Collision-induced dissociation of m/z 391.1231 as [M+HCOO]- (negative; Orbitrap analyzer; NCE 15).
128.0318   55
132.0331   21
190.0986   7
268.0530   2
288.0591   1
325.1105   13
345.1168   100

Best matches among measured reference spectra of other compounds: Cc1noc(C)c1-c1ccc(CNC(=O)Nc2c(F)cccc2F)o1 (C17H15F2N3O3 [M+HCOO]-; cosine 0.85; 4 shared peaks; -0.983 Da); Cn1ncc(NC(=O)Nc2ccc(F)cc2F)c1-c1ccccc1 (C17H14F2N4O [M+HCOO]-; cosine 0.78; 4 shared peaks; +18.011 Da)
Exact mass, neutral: 346.1241
Formulas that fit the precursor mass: C12H14N10O3 (-0.4 ppm), C11H22Cl2F2N6 (-0.6 ppm), C17H16F2N4O2 (+2.2 ppm), C19H22O4S (+2.9 ppm), C16H21ClF2N2O2 (-3.1 ppm); 39 CHNOPSFCl formulas within 5 ppm
Deduce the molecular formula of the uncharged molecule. C17H16F2N4O2
Number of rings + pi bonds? 11
Annotation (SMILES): CN(C)Cc1noc2ccc(NC(=O)Nc3c(F)cccc3F)cc12
